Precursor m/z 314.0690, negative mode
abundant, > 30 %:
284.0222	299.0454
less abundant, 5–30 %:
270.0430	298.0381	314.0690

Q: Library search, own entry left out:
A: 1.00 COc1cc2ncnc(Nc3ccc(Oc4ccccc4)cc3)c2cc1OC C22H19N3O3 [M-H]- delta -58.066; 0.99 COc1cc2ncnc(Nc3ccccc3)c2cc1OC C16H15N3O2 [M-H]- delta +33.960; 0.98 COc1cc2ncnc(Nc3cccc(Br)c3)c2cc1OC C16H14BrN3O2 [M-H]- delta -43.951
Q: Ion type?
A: [M-H]-
Q: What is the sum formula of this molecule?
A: C16H14ClN3O2
Q: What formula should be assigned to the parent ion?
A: C16H13ClN3O2-
Q: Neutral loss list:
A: CH3 (a methyl radical) to 299.0454
Q: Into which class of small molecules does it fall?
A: Diazanaphthalenes / Benzodiazines
Q: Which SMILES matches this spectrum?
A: n1cnc(Nc2cccc(Cl)c2)c2cc(OC)c(OC)cc12
Q: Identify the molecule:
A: Tyrphostin
Q: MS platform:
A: Orbitrap ID-X
Q: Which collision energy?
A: 30% (normalized)
